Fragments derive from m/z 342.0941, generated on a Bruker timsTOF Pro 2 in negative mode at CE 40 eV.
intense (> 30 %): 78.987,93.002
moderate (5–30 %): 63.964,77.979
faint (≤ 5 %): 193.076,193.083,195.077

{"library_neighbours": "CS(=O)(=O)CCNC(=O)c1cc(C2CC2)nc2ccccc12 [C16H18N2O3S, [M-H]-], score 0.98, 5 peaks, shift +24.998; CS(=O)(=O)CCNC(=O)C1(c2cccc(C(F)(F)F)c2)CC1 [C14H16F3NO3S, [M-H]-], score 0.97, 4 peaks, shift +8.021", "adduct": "[M-H]-", "neutral_mass": "343.1009", "formula": "C16H22ClNO3S", "fragments": "93.002 C2H5O2S-; 78.987 CH3O2S-; 77.979 CH2O2S-; 63.964 O2S-", "rdbe": "6", "smiles": "CS(=O)(=O)CCNC(=O)C1(c2cccc(Cl)c2)CCCCC1"}
